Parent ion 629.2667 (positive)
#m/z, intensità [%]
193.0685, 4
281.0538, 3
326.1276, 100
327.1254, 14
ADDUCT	[2M+Na]+
FORMULA	C16H18FN3O2
PRECURSOR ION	C32H36F2N6NaO4+
RDBE	9
INSTRUMENT	Bruker timsTOF Pro 2
COLLISION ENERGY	20 eV
CCS	235.9
